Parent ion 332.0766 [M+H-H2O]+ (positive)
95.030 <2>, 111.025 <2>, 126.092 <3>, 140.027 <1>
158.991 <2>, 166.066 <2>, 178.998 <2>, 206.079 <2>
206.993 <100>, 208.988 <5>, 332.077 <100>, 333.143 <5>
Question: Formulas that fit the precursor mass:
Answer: C14H17F2NO5S (+1.0 ppm), C11H25Cl2N3OS2 (-4.9 ppm), C15H16FN5S2 (-9.2 ppm); 96 CHNOPSFCl formulas within 10 ppm
Question: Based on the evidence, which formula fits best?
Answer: C14H17F2NO5S
Question: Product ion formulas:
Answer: 206.993 C7H5F2O3S+, 126.092 C7H12NO+
Question: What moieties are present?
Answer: carboxylic acid; sulfonamide; benzene ring
Question: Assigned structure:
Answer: c1(S(=O)(=O)NC2CCCC(C(=O)O)C2)ccccc1OC(F)F
Question: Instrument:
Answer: Bruker timsTOF Pro 2
Question: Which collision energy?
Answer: 20 eV
Question: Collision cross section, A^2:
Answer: 162.8
